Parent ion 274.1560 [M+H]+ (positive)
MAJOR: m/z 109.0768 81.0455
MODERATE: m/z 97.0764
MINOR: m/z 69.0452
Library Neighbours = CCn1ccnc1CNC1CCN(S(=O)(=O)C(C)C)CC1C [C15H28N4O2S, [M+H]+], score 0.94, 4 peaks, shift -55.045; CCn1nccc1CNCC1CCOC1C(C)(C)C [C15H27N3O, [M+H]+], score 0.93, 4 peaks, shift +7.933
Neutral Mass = 273.1477
Candidate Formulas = C12H20FN3O3 (-0.5 ppm), C13H24NO3P (-2.4 ppm), C15H19N3O2 (+3.6 ppm), C12H23ClF3N (+5.9 ppm); 14 CHNOPSFCl formulas within 10 ppm
Formula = C15H19N3O2
Groups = secondary amine, benzene ring, imidazole
Smiles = CCn1ccnc1CNCC1COc2ccccc2O1
Name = [(2,3-dihydro-1,4-benzodioxin-2-yl)methyl][(1-ethyl-1H-imidazol-2-yl)methyl]amine
Instrument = Bruker timsTOF Pro 2
Collision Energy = 60 eV
Ccs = 158.0
